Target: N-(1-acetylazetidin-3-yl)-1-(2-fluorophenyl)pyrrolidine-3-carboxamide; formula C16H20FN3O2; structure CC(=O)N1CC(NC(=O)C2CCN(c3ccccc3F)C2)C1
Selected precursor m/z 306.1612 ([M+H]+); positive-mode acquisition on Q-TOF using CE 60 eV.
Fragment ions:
5-30%: 95.029 [C6H4F+], 141.102 [C7H13N2O+], 142.087, 74.060 [C3H8NO+], 162.071 [C10H9FN+], 124.056 [C7H7FN+], 115.054 [C9H7+], 116.070, 148.057 [C9H7FN+], 86.060 [C4H8NO+]
30-100%: 122.040 [C7H5FN+], 69.034 [C4H5O+], 94.065 [C6H8N+], 124.076 [C7H10NO+], 68.049 [C4H6N+], 164.087 [C10H11FN+]
CCS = 161.0
